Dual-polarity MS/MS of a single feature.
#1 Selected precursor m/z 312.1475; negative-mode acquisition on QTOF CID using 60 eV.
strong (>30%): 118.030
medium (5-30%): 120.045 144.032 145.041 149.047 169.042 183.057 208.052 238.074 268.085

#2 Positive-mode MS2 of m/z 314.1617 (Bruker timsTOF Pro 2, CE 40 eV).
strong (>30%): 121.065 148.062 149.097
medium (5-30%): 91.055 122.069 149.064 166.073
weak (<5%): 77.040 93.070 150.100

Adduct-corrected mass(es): 313.1548 from 312.1475 as [M-H]-; 313.1544 from 314.1617 as [M+H]+.
Q: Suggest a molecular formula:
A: C16H19N5O2
Q: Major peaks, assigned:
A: from the [M-H]- precursor, 268.085 C13H10N5O2-, 238.074 C12H8N5O-, 149.047 C6H5N4O-, 144.032 C6H2N5-
Q: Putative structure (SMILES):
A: CCC(Nc1ccc2nnc(CO)n2n1)c1ccc(OC)cc1
